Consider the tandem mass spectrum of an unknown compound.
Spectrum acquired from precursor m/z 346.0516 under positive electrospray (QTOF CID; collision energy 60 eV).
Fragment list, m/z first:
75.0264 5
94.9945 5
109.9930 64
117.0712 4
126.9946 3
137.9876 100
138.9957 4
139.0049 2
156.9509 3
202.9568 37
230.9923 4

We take [M+H]+, so the intact neutral weighs 346.0516 - 1.0073 = 345.0443 Da.
Mass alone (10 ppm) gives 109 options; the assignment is C14H16ClNO5S, error +1.6 ppm, RDBE 7.
Interpreting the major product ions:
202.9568 C7H4ClO3S+, loss of C7H13NO2
138.9957 C7H4ClO+, loss of C7H13NO4S
Structure: CCS(=O)(=O)c1ccc(Cl)c(C(=O)N2CCCC2C(=O)O)c1 (C14H16ClNO5S).
